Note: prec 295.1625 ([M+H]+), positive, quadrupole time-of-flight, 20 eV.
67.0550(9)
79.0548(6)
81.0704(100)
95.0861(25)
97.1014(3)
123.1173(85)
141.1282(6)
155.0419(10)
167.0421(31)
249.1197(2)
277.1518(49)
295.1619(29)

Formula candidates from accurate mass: C16H20F2N2O (+2.9 ppm), C6H18F4N8O (+4.3 ppm), C19H19FN2 (+6.8 ppm); 21 CHNOPSFCl formulas within 10 ppm. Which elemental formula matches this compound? C16H20F2N2O. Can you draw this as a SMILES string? N#Cc1cc(F)c(NCC2(CCO)CCCCC2)c(F)c1. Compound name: 3,5-difluoro-4-({[1-(2-hydroxyethyl)cyclohexyl]methyl}amino)benzonitrile.
